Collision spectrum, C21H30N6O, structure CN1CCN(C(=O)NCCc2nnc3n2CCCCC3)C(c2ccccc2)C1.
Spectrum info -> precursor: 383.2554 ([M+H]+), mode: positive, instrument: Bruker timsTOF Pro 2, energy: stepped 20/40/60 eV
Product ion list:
s (>30%): [207.1248 [C10H15N4O+]]
m (5-30%): [177.1398 [C11H17N2+]	164.1185 [C9H14N3+]	134.0972 [C9H12N+]	122.0717 [C6H8N3+]]
w (<5%): [383.2535	109.0637]
Collision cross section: 189.0
